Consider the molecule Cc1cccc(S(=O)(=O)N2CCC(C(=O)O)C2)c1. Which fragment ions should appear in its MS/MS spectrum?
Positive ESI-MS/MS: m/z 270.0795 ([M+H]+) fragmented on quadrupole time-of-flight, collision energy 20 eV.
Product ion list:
intense, > 30 %: 91.055 [C7H7+],155.017 [C7H7O2S+],224.075 [C11H14NO2S+],252.069 [C12H14NO3S+]
faint, ≤ 5 %: 172.113,270.080 [C12H16NO4S+]
